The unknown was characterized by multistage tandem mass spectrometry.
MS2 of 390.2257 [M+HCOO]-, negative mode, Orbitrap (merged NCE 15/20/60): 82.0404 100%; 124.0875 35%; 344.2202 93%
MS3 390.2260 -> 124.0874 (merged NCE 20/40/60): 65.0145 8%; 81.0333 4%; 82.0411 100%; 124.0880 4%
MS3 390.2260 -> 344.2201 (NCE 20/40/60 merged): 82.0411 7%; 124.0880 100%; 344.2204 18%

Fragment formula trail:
C18H28N7O3- -(C12H18N4O3)-> C6H10N3-
C18H28N7O3- -(CH2O2)-> C17H26N7O-
FORMULA: C17H27N7O
SMILES: CCCn1nccc1NC(=O)NC1CCCN(c2cc(C)nn2C)C1
